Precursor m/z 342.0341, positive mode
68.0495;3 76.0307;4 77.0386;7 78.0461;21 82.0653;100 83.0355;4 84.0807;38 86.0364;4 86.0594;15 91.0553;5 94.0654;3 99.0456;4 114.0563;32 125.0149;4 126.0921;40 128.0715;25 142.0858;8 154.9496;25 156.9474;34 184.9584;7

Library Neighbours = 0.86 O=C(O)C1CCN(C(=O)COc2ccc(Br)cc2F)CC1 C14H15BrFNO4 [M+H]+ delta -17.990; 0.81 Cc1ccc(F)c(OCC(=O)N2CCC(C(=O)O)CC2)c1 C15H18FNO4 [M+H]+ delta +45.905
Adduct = [M+H]+
Formula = C14H16BrNO4
Fragments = 128.0715 C6H10NO2+, 126.0921 C7H12NO+, 114.0563 C5H8NO2+, 84.0807 C5H10N+, 82.0653 C5H8N+
Diagnostic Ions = 84.0807 = tetrahydropyridinium (piperidine type), 77.0386 = phenyl
Smiles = O=C(O)C1CCN(C(=O)COc2ccc(Br)cc2)CC1
Instrument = Bruker timsTOF Pro 2
Collision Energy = 60 eV
Ccs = 174.9
